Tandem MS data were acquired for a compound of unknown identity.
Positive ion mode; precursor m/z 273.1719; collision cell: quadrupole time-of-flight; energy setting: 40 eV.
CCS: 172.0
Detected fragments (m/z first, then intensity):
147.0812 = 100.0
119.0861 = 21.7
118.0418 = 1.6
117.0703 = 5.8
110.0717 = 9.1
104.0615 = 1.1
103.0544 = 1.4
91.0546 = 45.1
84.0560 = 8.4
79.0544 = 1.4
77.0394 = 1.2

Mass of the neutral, [M+H]+ basis: 273.1719 - 1.0073 = 272.1646 Da
My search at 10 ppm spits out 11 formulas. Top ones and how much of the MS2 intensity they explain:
C12H21FN4O2 -0.8 ppm, 96%
C7H22ClFN8 +2.3 ppm, 62%
C15H20N4O +3.4 ppm, 100%
C8H17FN10 +9.0 ppm, 48%
Taking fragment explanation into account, C15H20N4O ranks highest (+3.4 ppm; RDBE 8).
Observed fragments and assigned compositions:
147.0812 C10H11O+, loss of C5H10N4
119.0861 C9H11+, loss of C6H10N4O
117.0703 C9H9+, loss of C6H12N4O
110.0717 C5H8N3+, loss of C10H13NO
91.0546 C7H7+, loss of C8H14N4O; benzyl/tropylium
84.0560 C3H6N3+, loss of C12H15NO
Putative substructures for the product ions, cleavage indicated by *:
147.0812 *C(=O)c1ccc(CCC)cc1
119.0861 *c1ccc(CCC)cc1
117.0703 *c1ccc(CCC)cc1
110.0717 *C(C)c1nncn1C
Solution: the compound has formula C15H20N4O and SMILES CCCc1ccc(C(=O)NC(C)c2nncn2C)cc1.
Stereochemistry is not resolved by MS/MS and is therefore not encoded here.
